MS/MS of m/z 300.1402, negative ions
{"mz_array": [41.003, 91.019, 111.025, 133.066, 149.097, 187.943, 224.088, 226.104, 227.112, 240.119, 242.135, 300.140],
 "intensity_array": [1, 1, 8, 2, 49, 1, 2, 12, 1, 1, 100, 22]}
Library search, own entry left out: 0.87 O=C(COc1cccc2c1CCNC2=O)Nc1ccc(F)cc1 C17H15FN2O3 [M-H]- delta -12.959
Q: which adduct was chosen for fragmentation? [M-H]-
Which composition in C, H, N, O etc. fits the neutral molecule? C18H20FNO2
Annotation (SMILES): CC(C)(C)c1ccc(COC(=O)Nc2ccc(F)cc2)cc1
MS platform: Orbitrap ID-X, MSn scans merged into one pseudo-MS2
Collision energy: stepped or merged NCE 20/30/40/60
